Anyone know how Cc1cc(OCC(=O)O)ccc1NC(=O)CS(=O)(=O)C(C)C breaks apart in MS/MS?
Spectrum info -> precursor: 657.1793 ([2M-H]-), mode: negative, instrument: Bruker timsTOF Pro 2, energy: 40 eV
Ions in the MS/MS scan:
[
107.0174;5 C3H7O2S-,
121.0327;3 C4H9O2S-,
148.0402;12 C8H6NO2-,
206.0460;45 C10H8NO4-,
270.0811;100 C12H16NO4S-,
328.0868;79 C14H18NO6S-
]
